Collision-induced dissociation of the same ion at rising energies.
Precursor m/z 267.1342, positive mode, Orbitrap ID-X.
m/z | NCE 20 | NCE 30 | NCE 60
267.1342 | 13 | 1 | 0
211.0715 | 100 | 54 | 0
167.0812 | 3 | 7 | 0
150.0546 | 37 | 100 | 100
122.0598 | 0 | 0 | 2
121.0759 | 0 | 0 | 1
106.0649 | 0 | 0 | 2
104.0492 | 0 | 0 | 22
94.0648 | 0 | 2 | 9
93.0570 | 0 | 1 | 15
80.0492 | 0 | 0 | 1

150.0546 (C8H8NO2+) becomes the base peak at high energy, while 211.0715 (C9H11N2O4+) holds that role at low energy.
adduct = [M+H]+
fragments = 211.0715 C9H11N2O4+; 150.0546 C8H8NO2+; 104.0492 C7H6N+; 93.0570 C6H7N+
formula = C13H18N2O4
smiles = CC(C)(C)OC(=O)NC(Cc1ccncc1)C(=O)O
